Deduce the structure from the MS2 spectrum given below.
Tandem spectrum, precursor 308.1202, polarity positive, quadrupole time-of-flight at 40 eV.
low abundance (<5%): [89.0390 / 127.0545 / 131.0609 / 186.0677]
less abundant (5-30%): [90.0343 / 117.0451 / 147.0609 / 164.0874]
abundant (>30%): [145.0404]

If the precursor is [M+H-H2O]+, then M = 308.1202 + 17.0033 = 325.1235 Da.
The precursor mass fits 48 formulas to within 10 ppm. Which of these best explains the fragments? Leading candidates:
C15H17F2N3O3 -1.0 ppm, 100%
C18H16FN3O2 +2.6 ppm, 100%
C13H19N5O3S +8.1 ppm, 100%
In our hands C18H16FN3O2 and C15H17F2N3O3 covered the product ions equally; we went with C18H16FN3O2 (+2.6 ppm, RDBE 12).
Explaining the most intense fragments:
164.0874 C10H11FN+, loss of C8H4N2O
147.0609 C10H8F+, loss of C8H7N3O
145.0404 C8H5N2O+, loss of C10H10FN
117.0451 C7H5N2+, loss of C11H10FNO
89.0390 C7H5+, loss of C11H10FN3O
Rough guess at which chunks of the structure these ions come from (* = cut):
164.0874 *C1CC(c2ccc(F)cc2)N(*)C1
145.0404 *C(=O)c1n[nH]c2ccccc12
117.0451 *c1n[nH]c2ccccc12
Confirmed: c1cc(F)ccc1C1CC(O)CN1C(=O)c1n[nH]c2ccccc12 (C18H16FN3O2).
